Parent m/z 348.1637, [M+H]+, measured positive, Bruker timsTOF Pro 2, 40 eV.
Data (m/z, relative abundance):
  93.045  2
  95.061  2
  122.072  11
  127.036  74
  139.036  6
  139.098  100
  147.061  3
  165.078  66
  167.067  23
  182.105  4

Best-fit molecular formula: C17H19F2N5O
Inferred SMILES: CN(C)c1ccnc(NC(=O)NC2(c3c(F)cccc3F)CCC2)n1
